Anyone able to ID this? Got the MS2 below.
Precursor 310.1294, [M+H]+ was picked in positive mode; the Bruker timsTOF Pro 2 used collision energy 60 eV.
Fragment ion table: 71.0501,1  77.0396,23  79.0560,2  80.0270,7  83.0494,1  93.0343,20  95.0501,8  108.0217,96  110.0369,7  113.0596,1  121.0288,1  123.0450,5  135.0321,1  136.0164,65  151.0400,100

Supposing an [M+H]+ ion, M works out to 310.1294 - 1.0073 = 309.1221 Da.
Accurate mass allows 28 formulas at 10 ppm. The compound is C15H19NO6 (+2.9 ppm, 7 rings plus double bonds).
Explaining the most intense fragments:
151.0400 C8H7O3+, loss of C7H13NO3
123.0450 C7H7O2+, loss of C8H13NO4
110.0369 C6H6O2+, loss of C9H14NO4
108.0217 C6H4O2+, loss of C9H16NO4
95.0501 C6H7O+, loss of C9H13NO5
93.0343 C6H5O+, loss of C9H15NO5
80.0270 C5H4O+, loss of C10H16NO5
77.0396 C6H5+, loss of C9H15NO6; phenyl
Possible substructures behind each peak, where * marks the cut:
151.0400 *C(=O)c1cccc(OC)c1O
123.0450 *c1cccc(OC)c1O
110.0369 *Oc1cccc(*)c1O
108.0217 *Oc1cccc(*)c1O
Spectrum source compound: COc1cccc(C(=O)NC2(CC(=O)O)CCOCC2)c1O, C15H19NO6.
